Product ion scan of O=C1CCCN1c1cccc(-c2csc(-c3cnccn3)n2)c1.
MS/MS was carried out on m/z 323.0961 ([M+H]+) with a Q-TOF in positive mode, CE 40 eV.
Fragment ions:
69.033 10
118.065 9
130.066 8
150.037 9
156.081 14
157.089 14
162.038 31
167.074 16
174.092 17
185.085 20
200.053 16
218.064 47
255.070 17
267.070 17
305.086 13
323.096 100
